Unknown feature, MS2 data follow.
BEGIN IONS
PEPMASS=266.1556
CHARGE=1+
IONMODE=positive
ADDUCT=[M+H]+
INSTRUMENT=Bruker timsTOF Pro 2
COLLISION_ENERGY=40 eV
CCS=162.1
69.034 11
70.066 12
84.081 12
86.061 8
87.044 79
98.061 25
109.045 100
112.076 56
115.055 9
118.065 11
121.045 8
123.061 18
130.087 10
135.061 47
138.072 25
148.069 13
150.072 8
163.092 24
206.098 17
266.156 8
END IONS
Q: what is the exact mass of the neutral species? 265.1478
State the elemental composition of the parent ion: C15H21FNO2+
Any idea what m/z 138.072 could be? C8H9FN+
Fragment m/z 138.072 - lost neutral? C7H12O2
Elemental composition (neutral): C15H20FNO2
2D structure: CC1CC(c2ccc(F)cc2)CN1CCCC(=O)O
